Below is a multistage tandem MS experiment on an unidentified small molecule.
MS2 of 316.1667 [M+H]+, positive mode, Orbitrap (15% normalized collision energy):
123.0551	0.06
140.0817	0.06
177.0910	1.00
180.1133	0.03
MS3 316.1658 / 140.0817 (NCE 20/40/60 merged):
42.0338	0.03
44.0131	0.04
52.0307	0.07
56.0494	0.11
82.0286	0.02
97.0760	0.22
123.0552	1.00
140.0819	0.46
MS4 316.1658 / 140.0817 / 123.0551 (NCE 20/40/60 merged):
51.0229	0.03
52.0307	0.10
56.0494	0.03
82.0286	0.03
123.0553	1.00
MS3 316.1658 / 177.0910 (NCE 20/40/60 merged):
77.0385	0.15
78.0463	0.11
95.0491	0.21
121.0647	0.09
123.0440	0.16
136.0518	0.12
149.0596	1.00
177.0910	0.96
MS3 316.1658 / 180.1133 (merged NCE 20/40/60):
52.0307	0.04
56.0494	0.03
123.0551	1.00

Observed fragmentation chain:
C17H22N3O3+, minus C11H12O2 gives C6H10N3O+, minus H3N gives C6H7N2O+
C17H22N3O3+, minus C6H9N3O gives C11H13O2+
C17H22N3O3+, minus C8H8O2 gives C9H14N3O+
Formula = C17H21N3O3
Smiles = CCC(NC(=O)c1cnn(C)c1C)c1ccc2c(c1)OCCO2
